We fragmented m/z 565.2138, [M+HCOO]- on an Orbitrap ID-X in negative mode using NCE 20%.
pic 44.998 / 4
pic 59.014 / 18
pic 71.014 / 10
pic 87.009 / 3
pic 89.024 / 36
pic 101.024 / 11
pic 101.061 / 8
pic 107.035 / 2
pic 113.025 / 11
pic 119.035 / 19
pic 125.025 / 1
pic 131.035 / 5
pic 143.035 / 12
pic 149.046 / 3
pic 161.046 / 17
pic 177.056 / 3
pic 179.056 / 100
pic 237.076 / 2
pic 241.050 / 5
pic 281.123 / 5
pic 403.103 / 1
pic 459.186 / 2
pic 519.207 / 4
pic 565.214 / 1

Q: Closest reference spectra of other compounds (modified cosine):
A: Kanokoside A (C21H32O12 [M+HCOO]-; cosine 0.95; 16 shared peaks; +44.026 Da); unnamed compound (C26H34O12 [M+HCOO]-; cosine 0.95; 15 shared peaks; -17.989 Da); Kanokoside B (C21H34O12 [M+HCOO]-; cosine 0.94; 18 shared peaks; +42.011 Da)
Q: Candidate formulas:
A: C23H36O13 (0.0 ppm), C19H39Cl2FN6O3S (-1.8 ppm), C27H43Cl2FS2 (-2.2 ppm), C17H38ClN6O8P (-4.1 ppm); 178 CHNOPSFCl formulas within 5 ppm
Q: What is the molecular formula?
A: C23H36O13
Q: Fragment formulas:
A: 179.056 C6H11O6-, 161.046 C6H9O5-, 119.035 C4H7O4-, 89.024 C3H5O3-, 59.014 C2H3O2-
Q: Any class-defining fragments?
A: 113.025 = hexuronic-acid or hexose ring fragment; 59.014 = acetate or sugar cross-ring ion
Q: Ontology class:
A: Terpene glycosides
Q: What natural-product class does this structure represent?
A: Terpenoids > Monoterpenoids
Q: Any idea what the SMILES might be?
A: CC(=O)OCC1(O)C(O)CC2C(COC3OC(CO)C(O)C(O)C3O)=COC(OC(=O)CC(C)C)C21
Q: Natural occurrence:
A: Viburnum suspensum
